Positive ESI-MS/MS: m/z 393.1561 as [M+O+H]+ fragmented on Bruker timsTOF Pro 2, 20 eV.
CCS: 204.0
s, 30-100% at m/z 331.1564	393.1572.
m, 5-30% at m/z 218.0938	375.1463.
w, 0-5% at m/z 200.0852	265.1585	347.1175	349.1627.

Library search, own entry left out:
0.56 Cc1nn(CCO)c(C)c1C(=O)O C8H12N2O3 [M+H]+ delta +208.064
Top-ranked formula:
C21H20N4O3
What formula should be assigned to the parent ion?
C21H21N4O4+
Canonical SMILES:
Cc1nc(C)n(-c2ccc(C(=O)N3Cc4ccccc4CC3C(=O)O)cc2)n1
